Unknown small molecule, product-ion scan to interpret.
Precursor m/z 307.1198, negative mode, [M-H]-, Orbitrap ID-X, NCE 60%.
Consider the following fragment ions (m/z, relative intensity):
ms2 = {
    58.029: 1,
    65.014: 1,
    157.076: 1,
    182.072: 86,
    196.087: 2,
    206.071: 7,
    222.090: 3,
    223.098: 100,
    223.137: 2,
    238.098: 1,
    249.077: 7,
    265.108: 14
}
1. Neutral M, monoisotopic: 308.1273
2. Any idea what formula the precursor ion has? C17H15N4O2-
3. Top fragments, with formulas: 265.108 C15H13N4O-; 249.077 C14H9N4O-; 223.098 C13H11N4-
4. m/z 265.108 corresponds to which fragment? C15H13N4O-
5. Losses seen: C2H2O (ketene) to 265.108
6. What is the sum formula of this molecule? C17H16N4O2
7. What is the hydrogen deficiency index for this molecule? 12
8. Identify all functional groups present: amide, benzene ring, imidazole
9. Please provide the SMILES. CC(=O)Nc1cc(NC(C)=O)cc(-c2nc3ccccc3[nH]2)c1
